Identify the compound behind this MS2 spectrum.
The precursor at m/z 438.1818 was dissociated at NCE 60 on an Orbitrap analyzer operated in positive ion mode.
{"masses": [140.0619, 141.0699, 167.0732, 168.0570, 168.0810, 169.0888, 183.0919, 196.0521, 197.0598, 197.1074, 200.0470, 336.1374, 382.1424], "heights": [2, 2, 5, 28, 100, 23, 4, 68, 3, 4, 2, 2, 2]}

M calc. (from [M+H]+): 438.1818 - 1.0073 = 437.1745 Da
Within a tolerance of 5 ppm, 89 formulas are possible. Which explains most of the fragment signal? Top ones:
C20H29ClN5O2P -0.5 ppm, 99%
C24H24FN3O4 -1.3 ppm, 99%
C27H23N3O3 +1.3 ppm, 99%
C17H21F2N9O3 +2.2 ppm, 99%
Parsimony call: C27H23N3O3 (+1.3 ppm, RDBE 18) beats C24H24FN3O4, which covers the fragments equally but needs more heteroatom kinds.
So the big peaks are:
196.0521 C13H8O2+, loss of C14H16N3O
169.0888 C12H11N+, loss of C15H13N2O3
168.0810 C12H10N+, loss of C15H14N2O3
168.0570 C12H8O+, loss of C15H16N3O2
167.0732 C12H9N+, loss of C15H15N2O3
Product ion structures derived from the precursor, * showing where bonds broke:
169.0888 *Cc1cccc(-c2ccncc2)c1
168.0810 *Cc1cccc(-c2ccncc2)c1
168.0570 *Oc1ccc(-c2ccc(*)cc2)cc1
167.0732 *Cc1cccc(-c2ccncc2)c1
The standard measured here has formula C27H23N3O3 and structure CN(Cc1cccc(-c2ccncc2)c1)C(=O)Oc1ccc(-c2ccc(C(N)=O)cc2)cc1.
Q: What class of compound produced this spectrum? Benzenoids > Benzene and substituted derivatives > Biphenyls and derivatives
